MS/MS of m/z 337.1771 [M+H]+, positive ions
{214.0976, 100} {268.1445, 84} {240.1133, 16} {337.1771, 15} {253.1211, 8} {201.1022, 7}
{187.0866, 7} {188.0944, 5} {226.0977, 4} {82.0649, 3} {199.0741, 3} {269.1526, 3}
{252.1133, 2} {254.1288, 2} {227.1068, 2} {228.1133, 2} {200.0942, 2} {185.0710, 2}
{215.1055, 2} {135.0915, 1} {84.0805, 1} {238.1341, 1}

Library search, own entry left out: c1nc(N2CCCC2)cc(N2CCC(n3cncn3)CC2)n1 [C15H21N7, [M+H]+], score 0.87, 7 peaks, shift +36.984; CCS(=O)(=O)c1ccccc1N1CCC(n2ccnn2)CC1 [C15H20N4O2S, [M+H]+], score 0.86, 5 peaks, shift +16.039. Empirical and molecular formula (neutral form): C18H20N6O. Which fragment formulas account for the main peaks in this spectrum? 268.1445 C16H18N3O+, 240.1133 C14H14N3O+, 214.0976 C12H12N3O+. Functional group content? methoxy; benzene ring; piperidine. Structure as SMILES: COc1ccccc1-c1ccc(N2CCC(n3ccnn3)CC2)nn1. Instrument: Orbitrap ID-X. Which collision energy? NCE 30%.
